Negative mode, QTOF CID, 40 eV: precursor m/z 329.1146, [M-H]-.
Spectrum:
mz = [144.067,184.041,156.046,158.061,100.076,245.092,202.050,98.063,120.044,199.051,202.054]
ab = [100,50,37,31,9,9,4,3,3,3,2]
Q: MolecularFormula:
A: C17H18N2O5
Q: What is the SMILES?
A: O=C(O)CC1CN(C(=O)Cc2coc(-c3ccccc3)n2)CCO1
